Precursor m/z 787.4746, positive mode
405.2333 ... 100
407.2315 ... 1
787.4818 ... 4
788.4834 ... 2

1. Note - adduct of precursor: [2M+Na]+
2. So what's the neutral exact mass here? 382.2432
3. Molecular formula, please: C21H32F2N2O2
4. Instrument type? Bruker timsTOF Pro 2
5. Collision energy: 20 eV
6. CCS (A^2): 275.4
